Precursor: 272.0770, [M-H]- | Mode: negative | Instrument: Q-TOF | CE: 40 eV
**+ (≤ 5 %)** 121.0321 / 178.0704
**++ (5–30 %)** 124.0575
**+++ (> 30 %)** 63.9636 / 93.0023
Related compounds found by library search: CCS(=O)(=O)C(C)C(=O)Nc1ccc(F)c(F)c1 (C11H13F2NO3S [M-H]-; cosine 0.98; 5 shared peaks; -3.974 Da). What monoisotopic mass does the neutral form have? 273.0835. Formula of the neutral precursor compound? C12H16FNO3S. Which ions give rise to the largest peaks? 124.0575 C7H7FN-, 93.0023 C2H5O2S-, 63.9636 O2S-. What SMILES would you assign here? CCS(=O)(=O)C(C)C(=O)Nc1cc(F)ccc1C.
